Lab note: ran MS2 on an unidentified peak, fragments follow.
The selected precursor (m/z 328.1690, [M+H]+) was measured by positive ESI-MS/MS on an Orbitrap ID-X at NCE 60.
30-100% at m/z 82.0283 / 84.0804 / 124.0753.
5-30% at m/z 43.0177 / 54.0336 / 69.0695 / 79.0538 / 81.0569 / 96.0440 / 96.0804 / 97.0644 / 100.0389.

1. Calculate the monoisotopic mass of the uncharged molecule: 327.1617
2. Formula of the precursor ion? C15H26N3O3S+
3. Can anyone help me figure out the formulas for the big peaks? 124.0753 C7H10NO+; 96.0804 C6H10N+; 84.0804 C5H10N+; 82.0283 C4H4NO+; 54.0336 C3H4N+
4. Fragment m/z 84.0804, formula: C5H10N+
5. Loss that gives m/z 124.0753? C8H16N2O2S
6. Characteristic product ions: 84.0804 = tetrahydropyridinium (piperidine type)
7. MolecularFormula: C15H25N3O3S
8. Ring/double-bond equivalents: 5
9. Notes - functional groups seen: tertiary amine; sulfonamide; piperidine
10. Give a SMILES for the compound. CC(C)c1ocnc1CN1CCCC(NS(=O)(=O)C2CC2)C1
